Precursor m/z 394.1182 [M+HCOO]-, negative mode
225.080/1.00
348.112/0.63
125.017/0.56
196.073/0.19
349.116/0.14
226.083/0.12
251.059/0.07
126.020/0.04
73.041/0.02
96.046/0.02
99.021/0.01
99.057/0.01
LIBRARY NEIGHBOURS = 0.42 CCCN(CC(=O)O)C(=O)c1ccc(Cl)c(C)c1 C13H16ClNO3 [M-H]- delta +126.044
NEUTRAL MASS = 349.1193
FORMULA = C17H20ClN3O3
FRAGMENTS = 348.112 C17H19ClN3O3-; 251.059 C12H12ClN2O2-; 225.080 C11H14ClN2O-; 196.073 C8H10N3O3-; 125.017 C7H6Cl-
SMILES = CC(Cc1cccc(Cl)c1)NC(=O)CNC(=O)NCc1ccco1
INSTRUMENT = Bruker timsTOF Pro 2
COLLISION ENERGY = 20/40/60 eV combined
CCS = 192.0
